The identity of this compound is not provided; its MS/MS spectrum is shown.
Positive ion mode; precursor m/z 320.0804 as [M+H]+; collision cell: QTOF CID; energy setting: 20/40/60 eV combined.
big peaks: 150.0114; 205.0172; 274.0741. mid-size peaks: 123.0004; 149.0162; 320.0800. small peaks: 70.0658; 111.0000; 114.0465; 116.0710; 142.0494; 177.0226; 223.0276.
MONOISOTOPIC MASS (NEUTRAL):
319.0724
Formula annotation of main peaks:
274.0741 C14H13ClN3O+; 205.0172 C10H6ClN2O+; 177.0226 C9H6ClN2+; 70.0658 C4H8N+
Calculated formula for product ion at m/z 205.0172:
C10H6ClN2O+
Which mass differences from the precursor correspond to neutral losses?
CH2O2 (formic acid (or H2O + CO)) to 274.0741
Assigned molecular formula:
C15H14ClN3O3
From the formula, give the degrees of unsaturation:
10
Which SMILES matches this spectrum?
O=C(O)C1CCCN1C(=O)c1cc(-c2ccc(Cl)cc2)n[nH]1
